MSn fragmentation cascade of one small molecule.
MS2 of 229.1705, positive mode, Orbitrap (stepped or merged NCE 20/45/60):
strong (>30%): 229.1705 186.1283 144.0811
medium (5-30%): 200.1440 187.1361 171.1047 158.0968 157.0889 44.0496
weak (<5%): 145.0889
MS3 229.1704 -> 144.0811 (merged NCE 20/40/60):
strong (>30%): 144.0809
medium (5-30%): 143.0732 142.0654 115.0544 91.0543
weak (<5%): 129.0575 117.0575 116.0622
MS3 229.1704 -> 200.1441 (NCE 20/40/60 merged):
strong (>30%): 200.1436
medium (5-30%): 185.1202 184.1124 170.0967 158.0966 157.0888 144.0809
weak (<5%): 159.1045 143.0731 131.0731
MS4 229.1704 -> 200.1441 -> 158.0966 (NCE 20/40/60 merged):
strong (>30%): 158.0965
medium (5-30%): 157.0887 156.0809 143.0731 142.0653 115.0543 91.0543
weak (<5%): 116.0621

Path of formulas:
C15H21N2+ -(C5H11N)-> C10H10N+
C15H21N2+ -(CH3N)-> C14H18N+ -(C3H6)-> C11H12N+
{"adduct": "[M+H]+", "formula": "C15H20N2", "name": "Vabicaserin", "smiles": "c1cc2c3c(c1)C1CCCC1CN3CCNC2"}
